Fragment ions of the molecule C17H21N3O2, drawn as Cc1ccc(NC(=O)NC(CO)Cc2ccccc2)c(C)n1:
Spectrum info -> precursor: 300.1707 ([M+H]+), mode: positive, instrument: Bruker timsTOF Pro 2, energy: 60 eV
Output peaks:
peak_mz	Height	label
77.039	6	C6H5+
79.054	5	C6H7+
80.050	17
81.057	8
93.057	6	C6H7N+
94.065	12	C6H8N+
96.081	10
105.045	8	C6H5N2+
106.065	9	C7H8N+
121.076	56	C7H9N2+
123.092	21	C7H11N2+
149.072	100	C8H9N2O+
Ion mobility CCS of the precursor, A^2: 175.3
